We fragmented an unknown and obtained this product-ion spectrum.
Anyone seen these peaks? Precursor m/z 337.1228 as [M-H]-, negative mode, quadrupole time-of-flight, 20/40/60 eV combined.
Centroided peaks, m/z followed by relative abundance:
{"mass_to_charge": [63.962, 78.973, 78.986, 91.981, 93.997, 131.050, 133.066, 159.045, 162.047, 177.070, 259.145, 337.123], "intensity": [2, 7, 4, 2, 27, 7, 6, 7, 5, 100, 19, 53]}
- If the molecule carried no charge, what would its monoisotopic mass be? 338.1300
- Which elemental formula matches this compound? C16H22N2O4S
- Compute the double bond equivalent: 7
- What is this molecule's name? N-[1-(3,4-dihydro-2H-1-benzopyran-3-carbonyl)piperidin-3-yl]methanesulfonamide
- Deduced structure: CS(=O)(=O)NC1CCCN(C(=O)C2COc3ccccc3C2)C1
